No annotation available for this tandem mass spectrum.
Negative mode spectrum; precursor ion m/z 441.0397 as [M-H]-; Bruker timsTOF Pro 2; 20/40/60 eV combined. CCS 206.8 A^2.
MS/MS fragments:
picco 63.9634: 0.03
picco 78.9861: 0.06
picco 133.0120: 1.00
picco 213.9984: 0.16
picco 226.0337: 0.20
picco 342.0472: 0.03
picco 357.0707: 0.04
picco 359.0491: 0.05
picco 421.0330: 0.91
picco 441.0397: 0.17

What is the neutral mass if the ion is [M-H]-? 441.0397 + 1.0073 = 442.0470 Da.
Formula: C21H15FN2O4S2, +2.8 ppm, RDBE 15 (one of 382 candidates at 10 ppm).
Given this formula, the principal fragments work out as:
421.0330 C21H13N2O4S2-, loss of hydrogen fluoride (FH)
226.0337 C13H8NOS-, loss of C8H6FNO3S
213.9984 C8H5FNO3S-, loss of C13H9NOS
78.9861 CH3O2S-, loss of C20H11FN2O2S
63.9634 O2S-, loss of C21H14FN2O2S
Confirmed: CS(=O)(=O)c1ccc(F)c(NC(=O)c2sc(-c3ccco3)nc2-c2ccccc2)c1 (C21H15FN2O4S2).
